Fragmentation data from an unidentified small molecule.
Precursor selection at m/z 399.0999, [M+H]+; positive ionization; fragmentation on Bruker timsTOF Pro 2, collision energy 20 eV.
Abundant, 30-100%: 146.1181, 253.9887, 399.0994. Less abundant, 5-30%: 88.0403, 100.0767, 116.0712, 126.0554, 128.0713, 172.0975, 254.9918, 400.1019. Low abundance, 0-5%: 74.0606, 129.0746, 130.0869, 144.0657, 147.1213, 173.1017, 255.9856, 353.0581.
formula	C17H20Cl2N4O3
smiles	CCOCC1CN(C(=O)Nc2ccn(-c3ccc(Cl)cc3Cl)n2)CCO1
